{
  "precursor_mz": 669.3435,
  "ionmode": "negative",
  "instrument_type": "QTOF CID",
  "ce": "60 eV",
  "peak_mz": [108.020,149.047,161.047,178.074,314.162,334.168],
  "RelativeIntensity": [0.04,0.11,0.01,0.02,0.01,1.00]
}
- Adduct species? [2M-H]-
- Which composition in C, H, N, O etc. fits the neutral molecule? C16H22FN5O2
- What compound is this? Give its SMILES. O=c1[nH]ccn2c(CCNC(=O)C(F)CC3CCCCC3)nnc12
